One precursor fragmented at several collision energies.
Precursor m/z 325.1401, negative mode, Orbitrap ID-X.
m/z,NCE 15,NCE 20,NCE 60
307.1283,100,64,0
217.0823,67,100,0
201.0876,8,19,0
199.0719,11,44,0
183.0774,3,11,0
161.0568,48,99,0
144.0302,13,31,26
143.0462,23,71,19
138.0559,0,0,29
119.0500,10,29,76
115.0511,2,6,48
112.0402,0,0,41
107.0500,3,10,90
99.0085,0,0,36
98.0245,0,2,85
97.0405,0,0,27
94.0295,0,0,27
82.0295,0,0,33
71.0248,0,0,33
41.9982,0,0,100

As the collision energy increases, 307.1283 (C15H19N2O5-) gives way to 41.9982 (CNO-) as the dominant ion.
ADDUCT: [M-H]-
FRAGMENTS: 307.1283 C15H19N2O5-; 217.0823 C8H13N2O5-; 201.0876 C8H13N2O4-; 199.0719 C8H11N2O4-; 183.0774 C8H11N2O3-; 161.0568 C5H9N2O4-; 144.0302 C5H6NO4-; 143.0462 C5H7N2O3-
FORMULA: C15H22N2O6
CLASS: Carboxylic acids and derivatives / Amino acids, peptides, and analogues
SMILES: CC(NC(=O)C(N)CC(O)C(=O)O)C(O)C12CC1CC=CC2=O
